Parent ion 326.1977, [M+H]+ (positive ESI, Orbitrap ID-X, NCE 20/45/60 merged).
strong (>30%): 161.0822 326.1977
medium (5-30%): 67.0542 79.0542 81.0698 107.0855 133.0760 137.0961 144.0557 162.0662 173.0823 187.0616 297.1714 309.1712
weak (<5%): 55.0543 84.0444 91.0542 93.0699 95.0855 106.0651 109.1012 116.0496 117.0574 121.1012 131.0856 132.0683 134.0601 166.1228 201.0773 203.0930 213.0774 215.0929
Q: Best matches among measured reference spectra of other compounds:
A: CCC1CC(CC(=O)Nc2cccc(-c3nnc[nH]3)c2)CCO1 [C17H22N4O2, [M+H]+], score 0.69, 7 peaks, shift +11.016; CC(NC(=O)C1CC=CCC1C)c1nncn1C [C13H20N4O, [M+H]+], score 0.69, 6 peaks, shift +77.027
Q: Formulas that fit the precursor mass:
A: C18H23N5O (+0.5 ppm), C15H24FN5O2 (-3.0 ppm), C13H23F4N5 (+4.5 ppm), C16H28N3O2P (-4.6 ppm); 10 CHNOPSFCl formulas within 5 ppm
Q: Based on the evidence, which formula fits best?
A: C18H23N5O
Q: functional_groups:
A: amide; secondary amine; pyridine; pyrrolidine; pyrazole
Q: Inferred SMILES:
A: O=C(CC1CNC2CCCCC12)Nc1cncc(-c2ccn[nH]2)c1
